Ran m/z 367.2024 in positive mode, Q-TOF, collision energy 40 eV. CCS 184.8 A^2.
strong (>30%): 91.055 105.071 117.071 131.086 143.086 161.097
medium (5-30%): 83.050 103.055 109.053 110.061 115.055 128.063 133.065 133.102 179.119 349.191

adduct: [M+H]+
formula: C22H26N2O3
fragments: 161.097 C11H13O+, 143.086 C11H11+, 131.086 C10H11+, 105.071 C8H9+, 91.055 C7H7+
smiles: O=C(N1CCC(OCc2ccncc2)C1)C1(c2ccccc2)CCOCC1
name: 4-({[1-(4-phenyloxane-4-carbonyl)pyrrolidin-3-yl]oxy}methyl)pyridine
